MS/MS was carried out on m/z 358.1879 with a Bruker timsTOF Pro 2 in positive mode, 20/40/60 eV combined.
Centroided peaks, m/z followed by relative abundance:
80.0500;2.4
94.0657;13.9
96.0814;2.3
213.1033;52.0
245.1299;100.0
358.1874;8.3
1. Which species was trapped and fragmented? [M+H]+
2. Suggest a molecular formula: C18H23N5O3
3. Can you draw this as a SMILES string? CCn1c(C2CC(OC)CN2CCOc2ccccc2C#N)n[nH]c1=O
